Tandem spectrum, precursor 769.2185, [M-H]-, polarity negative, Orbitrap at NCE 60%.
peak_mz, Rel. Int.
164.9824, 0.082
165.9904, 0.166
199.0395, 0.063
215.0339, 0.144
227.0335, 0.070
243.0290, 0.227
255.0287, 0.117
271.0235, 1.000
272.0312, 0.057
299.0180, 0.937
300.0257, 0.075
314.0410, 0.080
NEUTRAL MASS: 770.2269
FORMULA: C34H42O20
CLASS: Flavonoids / Flavonoid glycosides
SMILES: COc1c(O)cc2oc(-c3ccc(O)cc3)c(OC3OC(COC4OC(C)C(O)C(O)C4O)C(O)C(O)C3OC3OC(C)C(O)C(O)C3O)c(=O)c2c1O
